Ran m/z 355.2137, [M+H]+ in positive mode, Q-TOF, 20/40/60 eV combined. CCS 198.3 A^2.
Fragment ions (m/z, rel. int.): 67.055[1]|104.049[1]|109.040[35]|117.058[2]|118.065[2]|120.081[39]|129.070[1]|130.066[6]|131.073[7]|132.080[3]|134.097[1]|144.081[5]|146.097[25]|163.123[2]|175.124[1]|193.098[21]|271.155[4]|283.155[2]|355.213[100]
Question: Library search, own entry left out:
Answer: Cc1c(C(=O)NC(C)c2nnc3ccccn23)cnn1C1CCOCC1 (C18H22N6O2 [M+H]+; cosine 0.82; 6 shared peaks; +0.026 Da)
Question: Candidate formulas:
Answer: C20H26N4O2 (+2.4 ppm), C15H27ClN8 (+4.8 ppm), C19H30O6 (+6.2 ppm), C18H36Cl2O2 (-7.9 ppm); 38 CHNOPSFCl formulas within 10 ppm
Question: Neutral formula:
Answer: C20H26N4O2
Question: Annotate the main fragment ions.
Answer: 193.098 C10H13N2O2+, 146.097 C10H12N+, 131.073 C9H9N+, 120.081 C8H10N+, 109.040 C5H5N2O+
Question: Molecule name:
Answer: 4-{1-[5-methyl-1-(oxan-4-yl)-1H-pyrazole-4-carbonyl]piperidin-3-yl}pyridine
Question: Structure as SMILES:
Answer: Cc1c(C(=O)N2CCCC(c3ccncc3)C2)cnn1C1CCOCC1
